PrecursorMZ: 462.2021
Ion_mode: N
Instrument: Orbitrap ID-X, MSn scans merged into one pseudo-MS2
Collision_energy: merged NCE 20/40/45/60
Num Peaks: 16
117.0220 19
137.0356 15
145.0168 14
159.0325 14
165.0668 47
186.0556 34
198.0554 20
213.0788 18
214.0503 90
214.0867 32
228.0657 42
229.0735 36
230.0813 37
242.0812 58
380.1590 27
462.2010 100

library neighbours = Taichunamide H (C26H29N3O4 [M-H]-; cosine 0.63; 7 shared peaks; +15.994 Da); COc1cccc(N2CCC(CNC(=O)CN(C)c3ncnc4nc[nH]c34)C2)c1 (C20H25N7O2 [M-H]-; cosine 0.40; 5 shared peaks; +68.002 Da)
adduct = [M-H]-
candidate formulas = C19H26FN9O4 (+0.4 ppm), C17H37NO11S (+1.4 ppm), C14H29F4N9O2S (-1.6 ppm), C15H30F4N7O3P (+2.1 ppm), C26H29N3O5 (-2.9 ppm); 90 CHNOPSFCl formulas within 5 ppm
formula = C26H29N3O5
precursor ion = C26H28N3O5-
rdbe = 14
class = 1-benzopyrans
smiles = CC1(C)C=Cc2c(ccc3c2[N+]([O-])=C2C3(O)CC34NC(=O)C5(CCCN5C3=O)CC4C2(C)C)O1
name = (-)-Notoamide U
